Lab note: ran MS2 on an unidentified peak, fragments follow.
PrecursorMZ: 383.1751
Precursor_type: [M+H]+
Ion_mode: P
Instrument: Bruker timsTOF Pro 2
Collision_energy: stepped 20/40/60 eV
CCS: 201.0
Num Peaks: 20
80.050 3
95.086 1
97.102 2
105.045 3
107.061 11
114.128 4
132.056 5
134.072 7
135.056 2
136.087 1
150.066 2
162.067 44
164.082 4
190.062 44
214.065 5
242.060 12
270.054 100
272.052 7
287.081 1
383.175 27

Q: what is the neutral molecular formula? C17H26N4O4S. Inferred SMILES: c12c(ncn(CC(=O)NC3CCC(C)CC3)c1=O)CN(S(C)(=O)=O)CC2.
